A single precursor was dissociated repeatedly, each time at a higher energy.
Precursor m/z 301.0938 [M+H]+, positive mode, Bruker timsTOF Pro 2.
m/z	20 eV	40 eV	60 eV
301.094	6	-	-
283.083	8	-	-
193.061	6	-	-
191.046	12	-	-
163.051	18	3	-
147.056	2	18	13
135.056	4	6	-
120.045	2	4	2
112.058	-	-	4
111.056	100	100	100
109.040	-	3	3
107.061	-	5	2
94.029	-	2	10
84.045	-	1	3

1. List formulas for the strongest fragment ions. 191.046 C9H7N2O3+; 163.051 C8H7N2O2+; 147.056 C8H7N2O+; 111.056 C5H7N2O+; 94.029 C5H4NO+
2. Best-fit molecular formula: C14H12N4O4
3. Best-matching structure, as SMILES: O=C(CCc1nc(-c2ccoc2)no1)Nc1cnccc1O
